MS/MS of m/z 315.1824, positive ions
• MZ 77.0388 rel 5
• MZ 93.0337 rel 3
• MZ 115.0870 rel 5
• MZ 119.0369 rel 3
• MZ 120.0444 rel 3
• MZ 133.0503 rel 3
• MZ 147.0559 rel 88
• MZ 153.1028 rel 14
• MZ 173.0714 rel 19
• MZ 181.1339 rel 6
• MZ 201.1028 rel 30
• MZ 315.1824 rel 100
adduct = [M+H]+
formula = C17H22N4O2
precursor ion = C17H23N4O2+
fragments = 201.1028 C12H13N2O+, 181.1339 C10H17N2O+, 173.0714 C10H9N2O+, 153.1028 C8H13N2O+, 147.0559 C8H7N2O+, 120.0444 C7H6NO+, 115.0870 C5H11N2O+, 77.0388 C6H5+
diagnostic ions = 77.0388 = phenyl
smiles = CCN1CCN(C2CCN(c3nc4ccccc4o3)CC2)C1=O
instrument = Bruker timsTOF Pro 2
collision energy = 20/40/60 eV combined
ccs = 170.4
